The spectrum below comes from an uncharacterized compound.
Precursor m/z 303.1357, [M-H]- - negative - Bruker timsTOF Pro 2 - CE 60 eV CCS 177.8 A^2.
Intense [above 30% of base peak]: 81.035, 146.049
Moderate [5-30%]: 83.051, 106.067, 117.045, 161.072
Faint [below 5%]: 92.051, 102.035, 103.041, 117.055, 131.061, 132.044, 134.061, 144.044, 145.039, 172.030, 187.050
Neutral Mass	304.1423
Precursor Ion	C16H19N2O4-
Fragments	161.072 C9H9N2O-; 146.049 C8H6N2O-; 134.061 C8H8NO-; 117.045 C7H5N2-; 106.067 C7H8N-; 92.051 C6H6N-; 83.051 C5H7O-; 81.035 C5H5O-
Formula	C16H20N2O4
Rdbe	8
Groups	ester, amide, lactam, methoxy, benzene ring
Smiles	COC(=O)CCCCC(=O)Nc1cccc2c1CN(C)C2=O
